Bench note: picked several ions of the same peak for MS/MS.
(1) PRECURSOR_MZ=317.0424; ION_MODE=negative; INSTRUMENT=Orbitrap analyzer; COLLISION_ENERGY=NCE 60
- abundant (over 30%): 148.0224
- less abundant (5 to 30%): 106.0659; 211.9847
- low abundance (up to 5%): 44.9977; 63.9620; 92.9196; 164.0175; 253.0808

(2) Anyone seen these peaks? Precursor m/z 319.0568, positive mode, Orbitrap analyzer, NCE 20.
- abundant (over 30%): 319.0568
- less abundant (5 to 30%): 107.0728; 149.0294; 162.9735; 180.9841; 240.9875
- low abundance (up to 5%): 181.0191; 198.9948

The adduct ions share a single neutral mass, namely 318.0497 from 317.0424 as [M-H]-, 318.0495 from 319.0568 as [M+H]+.
{"formula": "C15H14N2O2S2", "fragments": "from the [M+H]+ precursor, 240.9875 C12H5N2S2+; 149.0294 C8H7NS+; 107.0728 C7H9N+", "smiles": "Cc1nc2ccc(S(=O)(=O)Nc3ccccc3C)cc2s1"}
